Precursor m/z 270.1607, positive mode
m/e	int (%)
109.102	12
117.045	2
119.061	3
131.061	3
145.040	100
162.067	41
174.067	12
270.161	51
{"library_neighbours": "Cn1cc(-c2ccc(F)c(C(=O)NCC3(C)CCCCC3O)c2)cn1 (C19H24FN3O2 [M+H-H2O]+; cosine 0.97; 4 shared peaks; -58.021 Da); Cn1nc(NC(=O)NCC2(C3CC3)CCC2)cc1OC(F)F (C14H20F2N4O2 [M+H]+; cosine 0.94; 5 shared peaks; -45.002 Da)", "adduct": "[M+H]+", "candidate_formulas": "C16H19N3O (+2.3 ppm), C11H19F4N3 (+7.1 ppm), C11H25FNO3P (-8.1 ppm); 11 CHNOPSFCl formulas within 10 ppm", "formula": "C16H19N3O", "precursor_ion": "C16H20N3O+", "smiles": "Cc1nc(-c2ccccc2)ccc1C(=O)NC(C)CN", "instrument": "Bruker timsTOF Pro 2", "collision_energy": "20 eV", "ccs": "166.7"}
